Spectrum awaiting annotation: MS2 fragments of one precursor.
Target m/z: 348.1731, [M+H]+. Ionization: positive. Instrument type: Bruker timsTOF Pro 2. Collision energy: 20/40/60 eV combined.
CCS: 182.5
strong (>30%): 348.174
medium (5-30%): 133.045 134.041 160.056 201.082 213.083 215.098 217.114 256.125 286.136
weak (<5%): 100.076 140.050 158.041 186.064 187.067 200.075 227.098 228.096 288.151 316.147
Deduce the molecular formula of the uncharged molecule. C18H22FN3O3. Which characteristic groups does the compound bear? lactam; methoxy; benzene ring; pyridine; piperazine; aryl fluoride. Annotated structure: COCCN1CCN(c2cc(COC)nc3ccc(F)cc23)CC1=O.
